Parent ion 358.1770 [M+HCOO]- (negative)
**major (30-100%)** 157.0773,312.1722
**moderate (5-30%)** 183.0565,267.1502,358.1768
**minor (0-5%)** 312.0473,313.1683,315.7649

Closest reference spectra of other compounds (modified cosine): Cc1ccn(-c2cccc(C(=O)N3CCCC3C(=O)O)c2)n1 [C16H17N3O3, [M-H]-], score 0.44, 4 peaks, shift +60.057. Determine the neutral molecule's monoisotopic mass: 313.1790. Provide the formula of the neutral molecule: C18H23N3O2. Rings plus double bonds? 9. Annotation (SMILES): C1CCOC1C(CC)NC(=O)NCc1ccc2ncccc2c1. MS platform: Bruker timsTOF Pro 2. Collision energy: 20 eV. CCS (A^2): 190.1.
